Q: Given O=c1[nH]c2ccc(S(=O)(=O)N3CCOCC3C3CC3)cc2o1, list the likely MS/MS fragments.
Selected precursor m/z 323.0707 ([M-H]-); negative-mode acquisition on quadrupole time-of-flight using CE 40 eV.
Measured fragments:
- major [30-100%]: 133.017 [C7H3NO2-]
- moderate [5-30%]: 149.012, 196.979, 323.072 [C14H15N2O5S-]
CCS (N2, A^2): 171.4
